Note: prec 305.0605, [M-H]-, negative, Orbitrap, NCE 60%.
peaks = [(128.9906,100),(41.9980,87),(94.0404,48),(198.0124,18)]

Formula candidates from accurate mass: C9H17F3N2O2S2 (-1.9 ppm), C14H12ClFN4O (-1.9 ppm), C10H21F2O2PS2 (-3.6 ppm), C19H11FO3 (-4.7 ppm); 40 CHNOPSFCl formulas within 5 ppm
Molecular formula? C14H12ClFN4O
Product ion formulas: 198.0124 C9H6ClFNO-, 41.9980 CNO-
Characteristic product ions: 41.9980 = cyanate
Count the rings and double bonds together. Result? 10
SMILES: O=C(NC1CN(c2cnccn2)C1)c1cc(F)cc(Cl)c1
Name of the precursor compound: 3-chloro-5-fluoro-N-[1-(pyrazin-2-yl)azetidin-3-yl]benzamide
